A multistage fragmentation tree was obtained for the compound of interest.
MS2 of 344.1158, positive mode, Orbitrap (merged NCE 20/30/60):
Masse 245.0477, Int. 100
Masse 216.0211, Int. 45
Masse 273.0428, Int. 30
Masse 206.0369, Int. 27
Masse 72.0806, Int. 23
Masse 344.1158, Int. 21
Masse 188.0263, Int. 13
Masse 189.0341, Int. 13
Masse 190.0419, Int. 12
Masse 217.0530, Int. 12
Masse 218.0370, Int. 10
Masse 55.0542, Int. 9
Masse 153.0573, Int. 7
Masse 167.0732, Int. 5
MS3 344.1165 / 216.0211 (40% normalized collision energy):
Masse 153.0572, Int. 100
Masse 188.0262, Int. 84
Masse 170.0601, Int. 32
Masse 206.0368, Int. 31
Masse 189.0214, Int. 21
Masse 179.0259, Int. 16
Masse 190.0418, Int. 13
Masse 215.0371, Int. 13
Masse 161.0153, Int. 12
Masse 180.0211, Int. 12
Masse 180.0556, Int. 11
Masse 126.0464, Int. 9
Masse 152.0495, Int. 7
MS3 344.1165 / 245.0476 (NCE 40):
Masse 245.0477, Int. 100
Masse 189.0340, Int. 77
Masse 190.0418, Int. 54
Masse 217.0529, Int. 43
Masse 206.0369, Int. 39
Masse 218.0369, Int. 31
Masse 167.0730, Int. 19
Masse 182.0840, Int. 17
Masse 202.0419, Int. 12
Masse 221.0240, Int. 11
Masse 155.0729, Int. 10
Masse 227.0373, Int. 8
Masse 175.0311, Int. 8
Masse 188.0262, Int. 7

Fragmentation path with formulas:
C18H19ClN3O2+, minus C6H12N2O gives C12H7ClNO+
C18H19ClN3O2+, minus C5H9NO gives C13H10ClN2O+
{"adduct": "[M+H]+", "formula": "C18H18ClN3O2", "smiles": "c1c(C(=O)NCC(=O)NCC2CC2)cncc1-c1ccc(Cl)cc1"}
